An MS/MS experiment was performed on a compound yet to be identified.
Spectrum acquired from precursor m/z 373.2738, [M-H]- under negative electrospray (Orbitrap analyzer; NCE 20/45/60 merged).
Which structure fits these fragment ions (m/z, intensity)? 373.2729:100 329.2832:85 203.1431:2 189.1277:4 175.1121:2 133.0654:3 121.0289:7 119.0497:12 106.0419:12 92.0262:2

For [M-H]- the neutral molecule weighs 373.2738 + 1.0073 = 374.2811.
Against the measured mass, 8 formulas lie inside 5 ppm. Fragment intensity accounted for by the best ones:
C18H39N4O2P 0.0 ppm, 77%
C24H38O3 -2.7 ppm, 100%
C20H34N6O +4.5 ppm, 29%
C24H38O3 explains the most fragment signal, so it is taken as the formula (-2.7 ppm, 6 rings plus double bonds).
Sub-formulas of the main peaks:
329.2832 C23H37O-, loss of carbon dioxide (CO2)
189.1277 C13H17O-, loss of C11H20O2
121.0289 C7H5O2-, loss of C17H32O
119.0497 C8H7O-, loss of C16H30O2
106.0419 C7H6O-, loss of C17H31O2
Biosynthetic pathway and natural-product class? Polyketides; Aromatic polyketides
The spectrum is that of Ginkgolic acid C17:1, C24H38O3, SMILES CCCCCCC=CCCCCCCCCCc1cccc(O)c1C(=O)O.
